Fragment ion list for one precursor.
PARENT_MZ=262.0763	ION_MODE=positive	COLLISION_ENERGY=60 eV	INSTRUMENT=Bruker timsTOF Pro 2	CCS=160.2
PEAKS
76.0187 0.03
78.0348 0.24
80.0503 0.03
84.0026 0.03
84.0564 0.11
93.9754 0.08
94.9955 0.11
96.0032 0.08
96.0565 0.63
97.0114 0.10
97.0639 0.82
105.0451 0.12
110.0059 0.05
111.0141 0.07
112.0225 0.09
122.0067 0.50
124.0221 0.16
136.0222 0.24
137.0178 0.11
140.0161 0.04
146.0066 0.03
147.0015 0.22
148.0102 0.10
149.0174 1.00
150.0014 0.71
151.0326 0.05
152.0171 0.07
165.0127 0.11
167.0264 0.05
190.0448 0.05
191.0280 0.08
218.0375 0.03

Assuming [M+H]+, subtracting the adduct gives 262.0763 - 1.0073 = 261.0690 Da for the neutral.
10 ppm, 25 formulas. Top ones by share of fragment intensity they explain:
C8H12FN5O2S -2.1 ppm, 95%
C11H11N5OS +2.3 ppm, 100%
C8H9F2N5O3 +6.4 ppm, 94%
Scoring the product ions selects C11H11N5OS (mass error +2.3 ppm, RDBE 9).
Main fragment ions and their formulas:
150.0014 C7H4NOS+, loss of C4H8N4
149.0174 C7H5N2S+, loss of C4H7N3O
147.0015 C7H3N2S+, loss of C4H9N3O
137.0178 C6H5N2S+, loss of C5H7N3O
96.0565 C4H6N3+, loss of C7H6N2OS
Substructure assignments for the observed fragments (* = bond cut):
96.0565 *Cc1cnnn1C
The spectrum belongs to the C11H11N5OS compound Cc1csc2c(=O)n(Cc3cnnn3C)cnc12.
